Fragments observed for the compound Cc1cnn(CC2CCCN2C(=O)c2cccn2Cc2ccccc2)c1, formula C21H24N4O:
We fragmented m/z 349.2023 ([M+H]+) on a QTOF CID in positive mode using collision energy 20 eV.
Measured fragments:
184.0766/100 <C12H10NO+>
192.1139/25 <C10H14N3O+>
267.1497/65 <C17H19N2O+>
349.2030/35 <C21H25N4O+>
CCS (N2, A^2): 179.5
